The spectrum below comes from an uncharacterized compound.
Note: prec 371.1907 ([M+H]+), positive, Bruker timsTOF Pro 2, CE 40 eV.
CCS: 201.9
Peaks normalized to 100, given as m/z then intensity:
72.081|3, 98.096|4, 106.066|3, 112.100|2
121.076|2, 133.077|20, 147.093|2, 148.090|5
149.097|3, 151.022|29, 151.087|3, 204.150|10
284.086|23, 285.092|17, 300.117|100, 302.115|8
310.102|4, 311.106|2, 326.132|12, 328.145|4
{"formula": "C20H26N4OS", "smiles": "CCN1CCN(c2ccc(CNC(=O)c3ccc(SC)cc3)cn2)CC1"}
